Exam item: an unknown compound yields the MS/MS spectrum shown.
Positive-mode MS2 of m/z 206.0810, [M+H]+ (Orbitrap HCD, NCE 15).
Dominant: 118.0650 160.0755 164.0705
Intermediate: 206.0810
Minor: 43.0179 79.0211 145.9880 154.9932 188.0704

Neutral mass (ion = [M+H]+): 206.0810 - 1.0073 = 205.0737 Da.
4 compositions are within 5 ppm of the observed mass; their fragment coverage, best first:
C11H11NO3 -0.8 ppm, 98%
C5H12N5O2P +4.2 ppm, 79%
C6H12ClN5O +3.3 ppm, 1%
best_formula=C11H11NO3 ppm_error=-0.8 rdbe=7
Here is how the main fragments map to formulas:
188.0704 C11H10NO2+, loss of water (H2O)
164.0705 C9H10NO2+, loss of ketene (C2H2O)
160.0755 C10H10NO+, loss of formic acid (or H2O + CO) (CH2O2)
118.0650 C8H8N+, loss of C3H4O3
43.0179 C2H3O+, loss of C9H9NO2
With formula C11H11NO3, the structure that explains the spectrum is CC(=O)N1c2ccccc2CC1C(=O)O.
